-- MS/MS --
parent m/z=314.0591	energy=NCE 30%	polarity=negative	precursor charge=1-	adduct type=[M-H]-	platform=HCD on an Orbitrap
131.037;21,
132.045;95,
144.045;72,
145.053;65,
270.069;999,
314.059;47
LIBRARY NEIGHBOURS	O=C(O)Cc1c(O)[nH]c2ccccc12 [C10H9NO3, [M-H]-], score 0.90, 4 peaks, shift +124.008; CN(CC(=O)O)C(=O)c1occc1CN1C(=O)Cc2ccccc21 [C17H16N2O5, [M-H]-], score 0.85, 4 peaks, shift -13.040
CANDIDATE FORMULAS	C17H14ClNO3 (+0.5 ppm), C9H14N7O2PS (-1.1 ppm), C18H9F4N (-2.3 ppm), C13H15FNO5P (-2.6 ppm); 32 CHNOPSFCl formulas within 5 ppm
FORMULA	C17H14ClNO3
NEUTRAL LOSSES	CO2 (carbon dioxide) to 270.069
SMILES	O=C(O)CN1C(=O)C(Cc2ccc(Cl)cc2)c2ccccc21
